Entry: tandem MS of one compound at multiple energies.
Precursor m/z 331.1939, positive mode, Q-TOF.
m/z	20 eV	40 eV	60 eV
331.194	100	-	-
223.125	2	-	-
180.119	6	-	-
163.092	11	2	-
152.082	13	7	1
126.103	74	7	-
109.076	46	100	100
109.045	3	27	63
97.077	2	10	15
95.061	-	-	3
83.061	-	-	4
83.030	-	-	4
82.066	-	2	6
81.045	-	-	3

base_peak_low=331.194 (C18H24FN4O+); base_peak_high=109.076 (C6H9N2+)
Question: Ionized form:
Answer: [M+H]+
Question: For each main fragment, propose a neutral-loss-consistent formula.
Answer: 163.092 C11H12F+, 152.082 C7H10N3O+, 126.103 C6H12N3+, 109.076 C6H9N2+, 109.045 C7H6F+, 97.077 C5H9N2+
Question: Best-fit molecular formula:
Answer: C18H23FN4O
Question: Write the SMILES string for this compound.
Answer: Cn1nccc1CCNC(=O)NCC1(c2ccc(F)cc2)CCC1
Question: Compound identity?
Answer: 3-{[1-(4-fluorophenyl)cyclobutyl]methyl}-1-[2-(1-methyl-1H-pyrazol-5-yl)ethyl]urea
